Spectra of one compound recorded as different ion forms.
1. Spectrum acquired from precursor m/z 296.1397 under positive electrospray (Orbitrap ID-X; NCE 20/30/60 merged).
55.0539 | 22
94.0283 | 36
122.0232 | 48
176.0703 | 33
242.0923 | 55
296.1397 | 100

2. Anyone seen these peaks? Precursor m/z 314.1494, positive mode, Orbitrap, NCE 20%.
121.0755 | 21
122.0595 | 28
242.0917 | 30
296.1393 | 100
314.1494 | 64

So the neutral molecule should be 313.1430 from 296.1397 as [M+H-H2O]+; 313.1421 from 314.1494 as [M+H]+.
From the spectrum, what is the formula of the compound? C17H19N3O3. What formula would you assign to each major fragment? from the [M+H]+ precursor, 296.1393 C17H18N3O2+, 242.0917 C13H12N3O2+, 122.0595 C7H8NO+, 121.0755 C7H9N2+. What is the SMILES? O=C(NCC(O)c1ccccn1)c1ccnc(OCC2CC2)c1.
